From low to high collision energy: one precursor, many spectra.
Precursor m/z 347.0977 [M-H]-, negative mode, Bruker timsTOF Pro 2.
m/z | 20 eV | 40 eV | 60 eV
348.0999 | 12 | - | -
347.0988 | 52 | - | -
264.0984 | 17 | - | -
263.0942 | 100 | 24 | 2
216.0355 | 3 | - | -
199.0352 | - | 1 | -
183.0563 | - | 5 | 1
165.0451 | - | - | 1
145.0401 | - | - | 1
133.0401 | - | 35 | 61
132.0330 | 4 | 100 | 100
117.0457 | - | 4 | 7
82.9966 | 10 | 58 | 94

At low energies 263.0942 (C15H11N4O-) dominates the spectrum; 132.0330 (C7H4N2O-) does so at high energies.
Formula: C19H16N4OS
Smiles: O=C(Nc1ccccc1NCc1cn2ccccc2n1)c1cccs1
Name: N-{2-[({imidazo[1,2-a]pyridin-2-yl}methyl)amino]phenyl}thiophene-2-carboxamide
